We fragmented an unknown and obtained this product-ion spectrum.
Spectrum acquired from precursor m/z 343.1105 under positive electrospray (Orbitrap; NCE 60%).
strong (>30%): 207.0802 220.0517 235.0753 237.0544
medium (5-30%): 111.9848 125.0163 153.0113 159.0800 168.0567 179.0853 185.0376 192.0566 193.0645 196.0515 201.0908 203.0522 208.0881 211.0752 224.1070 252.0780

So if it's [M+H]+, the molecule itself is 343.1105 - 1.0073 = 342.1032 Da.
Mass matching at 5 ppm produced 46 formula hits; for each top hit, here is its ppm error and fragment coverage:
C12H19N6O2PS +1.3 ppm, 100%
C18H18N2O3S -1.7 ppm, 100%
C11H15FN8O2S +2.8 ppm, 100%
Equal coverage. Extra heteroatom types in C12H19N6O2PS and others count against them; C18H18N2O3S stands (-1.7 ppm, RDBE 11).
Fragment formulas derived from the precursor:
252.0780 C16H12O3+, loss of C2H7N2S
235.0753 C16H11O2+, loss of C2H8N2OS
224.1070 C15H14NO+, loss of C3H5NO2S
208.0881 C15H12O+, loss of C3H7N2O2S
207.0802 C15H11O+, loss of C3H8N2O2S
185.0376 C7H9N2O2S+, loss of C11H10O
168.0567 C12H8O+, loss of C6H11N2O2S
159.0800 C11H11O+, loss of C7H8N2O2S
153.0113 C6H5N2OS+, loss of C12H14O2
Interpreted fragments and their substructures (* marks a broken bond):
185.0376 *C1NC(=S)NC(C)=C1C(=O)OC
168.0567 *C(*)c1ccc(OC)c2ccccc12
159.0800 *c1ccc(OC)c2ccccc12
153.0113 *C(=O)C1=C(C)NC(=S)NC1*
Result: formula C18H18N2O3S, SMILES COC(=O)C1=C(C)NC(=S)NC1c1ccc(OC)c2ccccc12
